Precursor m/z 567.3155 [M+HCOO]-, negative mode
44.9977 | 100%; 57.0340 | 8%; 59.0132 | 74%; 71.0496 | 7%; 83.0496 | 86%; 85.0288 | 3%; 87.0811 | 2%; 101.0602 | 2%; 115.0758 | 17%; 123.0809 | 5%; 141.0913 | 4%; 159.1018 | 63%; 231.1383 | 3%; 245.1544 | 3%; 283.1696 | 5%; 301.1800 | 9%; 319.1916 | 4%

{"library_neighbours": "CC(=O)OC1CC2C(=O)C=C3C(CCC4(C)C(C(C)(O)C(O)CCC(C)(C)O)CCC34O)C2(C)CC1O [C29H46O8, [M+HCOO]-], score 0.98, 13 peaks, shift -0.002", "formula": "C29H46O8", "precursor_ion": "C30H47O10-", "fragments": "83.0496 C5H7O-, 59.0132 C2H3O2-, 44.9977 CHO2-", "class": "Steroids and steroid derivatives", "np_class": "Terpenoids; Steroids; Ecdysteroids", "smiles": "C12(C)CC(OC(C)=O)C(O)CC1C(=O)C=C1C2CCC2(C)C(C(C)(O)C(O)CCC(C)(C)O)CCC12O", "name": "2-O-Acetyl-20-hydroxyecdysone", "main_genus": "Rhaponticum", "instrument": "Orbitrap ID-X", "collision_energy": "NCE 60%"}
